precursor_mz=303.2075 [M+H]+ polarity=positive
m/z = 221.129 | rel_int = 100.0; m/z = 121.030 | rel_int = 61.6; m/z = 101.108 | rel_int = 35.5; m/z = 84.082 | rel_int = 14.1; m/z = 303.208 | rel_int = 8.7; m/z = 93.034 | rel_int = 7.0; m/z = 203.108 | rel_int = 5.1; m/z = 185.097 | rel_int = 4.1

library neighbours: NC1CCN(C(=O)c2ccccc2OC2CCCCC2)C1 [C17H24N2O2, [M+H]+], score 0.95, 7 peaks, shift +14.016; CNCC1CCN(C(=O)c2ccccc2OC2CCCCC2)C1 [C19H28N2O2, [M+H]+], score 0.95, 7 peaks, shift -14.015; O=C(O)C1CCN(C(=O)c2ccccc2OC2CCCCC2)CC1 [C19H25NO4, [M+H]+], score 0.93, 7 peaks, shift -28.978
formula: C18H26N2O2
fragments: 221.129 C12H17N2O2+, 121.030 C7H5O2+, 101.108 C5H13N2+
groups: amide, primary amine, benzene ring, pyrrolidine
smiles: NCC1CCN(C(=O)c2ccccc2OC2CCCCC2)C1
instrument: Bruker timsTOF Pro 2
collision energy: stepped 20/40/60 eV
ccs: 175.8
